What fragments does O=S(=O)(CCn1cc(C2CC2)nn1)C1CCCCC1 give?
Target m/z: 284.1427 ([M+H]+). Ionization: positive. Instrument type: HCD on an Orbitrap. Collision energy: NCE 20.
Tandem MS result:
202.065 100
184.054 50
284.143 47
122.071 15
83.085 5
